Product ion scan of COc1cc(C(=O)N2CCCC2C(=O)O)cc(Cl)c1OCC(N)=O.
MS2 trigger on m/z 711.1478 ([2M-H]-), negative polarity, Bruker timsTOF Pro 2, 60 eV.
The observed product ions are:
(355.0700; 100)[C15H16ClN2O6-] (254.0587; 68)[C12H13ClNO3-] (238.0507; 48) (253.0746; 46)[C12H14ClN2O2-] (251.0589; 24)[C12H12ClN2O2-] (217.0984; 22)[C12H13N2O2-] (234.0767; 16)[C12H12NO4-] (239.0349; 16) (279.0549; 13)[C13H12ClN2O3-] (252.0433; 12)[C12H11ClNO3-] (178.0516; 11)[C9H8NO3-] (243.0776; 10)[C13H11N2O3-] (220.0615; 10)[C11H10NO4-] (259.0726; 8)[C13H11N2O4-] (298.0484; 8)[C13H13ClNO5-]
CCS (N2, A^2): 246.1
